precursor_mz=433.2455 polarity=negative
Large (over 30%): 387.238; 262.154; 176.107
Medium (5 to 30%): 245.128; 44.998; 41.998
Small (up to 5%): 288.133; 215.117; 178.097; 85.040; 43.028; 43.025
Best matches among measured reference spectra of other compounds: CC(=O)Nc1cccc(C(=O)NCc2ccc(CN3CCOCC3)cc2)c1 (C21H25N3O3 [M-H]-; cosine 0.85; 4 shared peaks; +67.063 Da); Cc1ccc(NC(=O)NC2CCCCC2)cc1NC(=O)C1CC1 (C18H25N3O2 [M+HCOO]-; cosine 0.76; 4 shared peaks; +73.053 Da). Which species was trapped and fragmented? [M+HCOO]-. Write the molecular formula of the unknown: C21H32N4O3. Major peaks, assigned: 176.107 C9H12N4-; 41.998 CNO-. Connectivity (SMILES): CC(C)(C)C(=O)Nc1ccc(C(=O)NCCNC(=O)NC2CCCCC2)cc1. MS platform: Orbitrap ID-X. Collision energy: stepped or merged NCE 15/20/60.
